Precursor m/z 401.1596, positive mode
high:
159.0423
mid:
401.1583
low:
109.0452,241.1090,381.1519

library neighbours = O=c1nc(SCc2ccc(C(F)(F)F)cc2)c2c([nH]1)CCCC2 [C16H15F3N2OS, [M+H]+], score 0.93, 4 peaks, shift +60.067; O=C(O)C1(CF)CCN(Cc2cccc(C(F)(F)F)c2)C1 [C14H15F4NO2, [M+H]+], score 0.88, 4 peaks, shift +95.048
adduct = [M+H]+
candidate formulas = C21H19F3N4O (+3.1 ppm), C12H26Cl2N8O3 (+4.6 ppm), C11H26ClN8O4P (+5.0 ppm); 137 CHNOPSFCl formulas within 10 ppm
formula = C21H19F3N4O
groups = benzene ring, pyrimidine, trifluoromethyl
smiles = FC(F)(F)c1cccc(Cn2c(=O)n3nc(CCCC)nc3c3ccccc32)c1
name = 2-butyl-6-{[3-(trifluoromethyl)phenyl]methyl}-5H,6H-[1,2,4]triazolo[1,5-c]quinazolin-5-one
instrument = Bruker timsTOF Pro 2
collision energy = 40 eV
ccs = 195.4
